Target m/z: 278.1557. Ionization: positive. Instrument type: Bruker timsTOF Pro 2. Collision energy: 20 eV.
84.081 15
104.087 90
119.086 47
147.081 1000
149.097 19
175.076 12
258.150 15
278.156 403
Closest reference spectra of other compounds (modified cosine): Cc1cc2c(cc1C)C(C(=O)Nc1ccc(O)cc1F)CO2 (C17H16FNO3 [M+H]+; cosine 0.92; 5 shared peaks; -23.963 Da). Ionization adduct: [M+H]+. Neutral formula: C16H20FNO2. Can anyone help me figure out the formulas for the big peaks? 119.086 C9H11+, 104.087 C5H11FN+. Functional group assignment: amide; benzene ring. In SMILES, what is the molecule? Cc1cc2c(cc1C)C(C(=O)NC1CC(C)(F)C1)CO2.
